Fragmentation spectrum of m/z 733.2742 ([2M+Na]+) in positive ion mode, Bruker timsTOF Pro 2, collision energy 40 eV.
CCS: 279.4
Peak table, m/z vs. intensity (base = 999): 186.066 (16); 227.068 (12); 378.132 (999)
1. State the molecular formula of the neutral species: C20H21NO5
2. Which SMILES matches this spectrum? c1cc(C=CC)cc(OC)c1OCC(=O)Nc1ccc2c(c1)OCCO2
